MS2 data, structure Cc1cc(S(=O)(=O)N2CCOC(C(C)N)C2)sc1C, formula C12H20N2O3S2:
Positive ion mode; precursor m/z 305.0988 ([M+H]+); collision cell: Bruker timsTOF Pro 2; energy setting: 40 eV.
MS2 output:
S >30%	111.027 127.022 174.989
M 5-30%	67.055 99.027 112.076 125.042 176.985 218.031
W <5%	70.066 85.066 129.018
Ion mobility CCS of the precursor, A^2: 167.8
